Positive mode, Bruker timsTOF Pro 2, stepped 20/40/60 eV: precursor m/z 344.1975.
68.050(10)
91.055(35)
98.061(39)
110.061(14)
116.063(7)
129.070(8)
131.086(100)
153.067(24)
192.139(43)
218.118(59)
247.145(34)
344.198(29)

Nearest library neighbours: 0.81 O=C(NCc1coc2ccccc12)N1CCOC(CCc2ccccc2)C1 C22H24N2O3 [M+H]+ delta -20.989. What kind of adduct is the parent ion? [M+H]+. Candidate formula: C19H25N3O3. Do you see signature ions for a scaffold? 91.055 = benzyl/tropylium. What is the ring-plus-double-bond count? 9. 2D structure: Cc1noc(C)c1CNC(=O)N1CCOC(CCc2ccccc2)C1.
